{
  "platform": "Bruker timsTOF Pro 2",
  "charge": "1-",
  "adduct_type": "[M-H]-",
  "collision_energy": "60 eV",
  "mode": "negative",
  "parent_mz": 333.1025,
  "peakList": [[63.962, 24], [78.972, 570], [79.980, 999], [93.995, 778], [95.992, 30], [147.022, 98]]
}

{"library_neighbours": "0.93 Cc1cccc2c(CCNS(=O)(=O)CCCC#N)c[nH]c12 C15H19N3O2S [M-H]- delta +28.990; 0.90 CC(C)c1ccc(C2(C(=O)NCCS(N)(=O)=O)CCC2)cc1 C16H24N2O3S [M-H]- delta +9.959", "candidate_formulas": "C15H18N4O3S (-0.6 ppm), C16H24Cl2O3 (-1.4 ppm), C10H21F2N2O6P (-2.3 ppm), C12H25ClF2N2S2 (-5.4 ppm), C17H16F2N2O3 (-9.3 ppm); 76 CHNOPSFCl formulas within 10 ppm", "formula": "C15H18N4O3S", "rdbe": "9", "groups": "methoxy, nitrile, sulfonamide, benzene ring, imidazole", "smiles": "COc1ccc(-c2c[nH]c(CNS(=O)(=O)CCCC#N)n2)cc1", "name": "3-cyano-N-{[4-(4-methoxyphenyl)-1H-imidazol-2-yl]methyl}propane-1-sulfonamide"}
